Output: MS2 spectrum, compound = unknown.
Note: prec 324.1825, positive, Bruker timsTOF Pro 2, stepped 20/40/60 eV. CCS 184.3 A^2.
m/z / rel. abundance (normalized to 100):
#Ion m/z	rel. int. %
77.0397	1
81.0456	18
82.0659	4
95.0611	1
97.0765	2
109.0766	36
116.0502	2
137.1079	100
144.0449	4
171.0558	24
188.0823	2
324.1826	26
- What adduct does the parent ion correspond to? [M+H]+
- From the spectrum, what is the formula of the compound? C18H21N5O
- Which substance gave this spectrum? N-[1-(1-ethyl-1H-pyrazol-4-yl)propyl]-3-phenyl-1H-pyrazole-4-carboxamide
- Assigned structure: c1(C(CC)NC(=O)c2c[nH]nc2-c2ccccc2)cnn(CC)c1
